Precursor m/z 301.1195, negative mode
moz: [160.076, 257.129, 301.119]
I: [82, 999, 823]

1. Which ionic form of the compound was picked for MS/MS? [M-H]-
2. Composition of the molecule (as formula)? C16H18N2O4
3. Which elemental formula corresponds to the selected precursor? C16H17N2O4-
4. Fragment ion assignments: 257.129 C15H17N2O2-, 160.076 C10H10NO-
5. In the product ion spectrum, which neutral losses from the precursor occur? CO2 (carbon dioxide) to 257.129
6. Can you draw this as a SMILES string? CC(=O)N1CCc2cc(C(=O)N3CCC(C(=O)O)C3)ccc21
7. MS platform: Bruker timsTOF Pro 2
8. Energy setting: stepped 20/40/60 eV
9. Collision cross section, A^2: 185.3
